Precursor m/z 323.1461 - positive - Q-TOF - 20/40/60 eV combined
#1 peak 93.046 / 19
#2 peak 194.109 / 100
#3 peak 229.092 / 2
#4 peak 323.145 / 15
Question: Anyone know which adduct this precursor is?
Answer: [M+H]+
Question: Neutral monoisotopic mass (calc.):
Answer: 322.1376
Question: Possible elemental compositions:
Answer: C12H22N2O8 (+3.7 ppm), C14H19FN6S (+3.8 ppm), C13H21ClF2N4O (+5.1 ppm), C11H17F3N6O2 (+7.2 ppm); 40 CHNOPSFCl formulas within 10 ppm
Question: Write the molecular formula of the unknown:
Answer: C14H19FN6S
Question: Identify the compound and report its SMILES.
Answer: CN(Cc1csnn1)CC1CC(F)CN1Cc1cncnc1
